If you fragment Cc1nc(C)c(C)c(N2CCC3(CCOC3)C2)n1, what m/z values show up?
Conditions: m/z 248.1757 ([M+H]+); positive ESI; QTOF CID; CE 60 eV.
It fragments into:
**Tall (>30%)** 150.1035 [C8H12N3+] / 109.0767 [C6H9N2+] / 68.0498 [C4H6N+]
**Medium (5-30%)** 148.0876 [C8H10N3+] / 138.1033 [C7H12N3+] / 123.0919 [C7H11N2+] / 122.0844 [C7H10N2+] / 121.0771 [C7H9N2+] / 107.0611 [C6H7N2+] / 82.0653 [C5H8N+] / 80.0498 [C5H6N+]
Ion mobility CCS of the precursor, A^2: 160.5
